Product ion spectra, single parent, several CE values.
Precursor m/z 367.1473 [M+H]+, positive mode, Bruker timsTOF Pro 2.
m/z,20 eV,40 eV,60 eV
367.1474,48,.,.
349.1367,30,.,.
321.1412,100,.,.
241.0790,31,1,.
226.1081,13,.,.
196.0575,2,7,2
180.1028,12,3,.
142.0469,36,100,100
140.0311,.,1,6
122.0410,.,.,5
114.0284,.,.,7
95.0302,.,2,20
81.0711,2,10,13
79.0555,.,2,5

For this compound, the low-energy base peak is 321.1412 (C17H19F2N2O2+) and the high-energy base peak is 142.0469 (C7H6F2N+).
Assign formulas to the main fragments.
349.1367 C18H19F2N2O3+, 321.1412 C17H19F2N2O2+, 241.0790 C11H11F2N2O2+, 226.1081 C11H16NO4+, 142.0469 C7H6F2N+, 81.0711 C6H9+
Elemental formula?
C18H20F2N2O4
Annotation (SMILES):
O=C(O)C1CCC(NC(=O)C2CC(=O)N(c3ccc(F)cc3F)C2)CC1
What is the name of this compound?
4-[1-(2,4-difluorophenyl)-5-oxopyrrolidine-3-amido]cyclohexane-1-carboxylic acid
